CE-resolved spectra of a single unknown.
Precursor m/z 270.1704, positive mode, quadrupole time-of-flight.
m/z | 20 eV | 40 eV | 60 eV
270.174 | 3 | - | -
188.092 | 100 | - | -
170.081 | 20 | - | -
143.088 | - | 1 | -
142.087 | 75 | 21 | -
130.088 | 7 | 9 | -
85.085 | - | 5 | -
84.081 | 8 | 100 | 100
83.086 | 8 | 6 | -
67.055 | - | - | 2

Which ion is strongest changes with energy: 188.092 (C8H14NO4+) at the low end, 84.081 (C5H10N+) at the high end.
1. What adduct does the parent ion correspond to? [M+H]+
2. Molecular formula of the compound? C14H23NO4
3. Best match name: 1-[2-(cyclohexyloxy)acetyl]piperidine-2-carboxylic acid
4. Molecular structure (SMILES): C1CCC(OCC(=O)N2CCCCC2C(=O)O)CC1
